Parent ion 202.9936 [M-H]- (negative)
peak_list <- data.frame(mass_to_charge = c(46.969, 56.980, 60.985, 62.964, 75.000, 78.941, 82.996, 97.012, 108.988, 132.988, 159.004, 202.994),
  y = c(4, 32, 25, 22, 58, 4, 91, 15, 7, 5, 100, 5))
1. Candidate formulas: C7H9O3PS (-0.6 ppm), C6H3ClF2N4 (-2.7 ppm), C4H7F3N2S2 (+2.9 ppm); 8 CHNOPSFCl formulas within 5 ppm
2. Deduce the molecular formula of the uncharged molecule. C7H9O3PS
3. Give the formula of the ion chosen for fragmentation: C7H8O3PS-
4. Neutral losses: CO2 (carbon dioxide) to 159.004
5. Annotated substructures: carboxylic acid; thiophene
6. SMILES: CP(C)(=O)c1csc(C(=O)O)c1
7. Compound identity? 4-(Dimethylphosphoryl)thiophene-2-carboxylic acid
8. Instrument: Orbitrap ID-X, MSn scans merged into one pseudo-MS2
9. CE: stepped or merged NCE 15/20/40/60
